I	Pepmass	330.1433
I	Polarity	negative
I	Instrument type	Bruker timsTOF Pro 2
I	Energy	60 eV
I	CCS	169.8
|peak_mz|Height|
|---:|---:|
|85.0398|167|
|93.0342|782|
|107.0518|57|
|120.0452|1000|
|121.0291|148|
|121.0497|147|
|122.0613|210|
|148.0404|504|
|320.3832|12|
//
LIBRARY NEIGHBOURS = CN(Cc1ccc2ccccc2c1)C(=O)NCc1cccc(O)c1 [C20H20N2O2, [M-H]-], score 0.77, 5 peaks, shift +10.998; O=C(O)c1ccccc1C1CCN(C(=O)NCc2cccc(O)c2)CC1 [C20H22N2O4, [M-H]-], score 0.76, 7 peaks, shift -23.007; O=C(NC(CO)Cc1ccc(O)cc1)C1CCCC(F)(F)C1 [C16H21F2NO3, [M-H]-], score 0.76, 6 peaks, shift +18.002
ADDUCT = [M-H]-
FORMULA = C15H20F3N3O2
PRECURSOR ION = C15H19F3N3O2-
FRAGMENTS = 148.0404 C8H6NO2-; 122.0613 C7H8NO-; 120.0452 C7H6NO-; 93.0342 C6H5O-; 85.0398 C3H5N2O-
SMILES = O=C(NCc1cccc(O)c1)N1CCCN(CC(F)(F)F)CC1
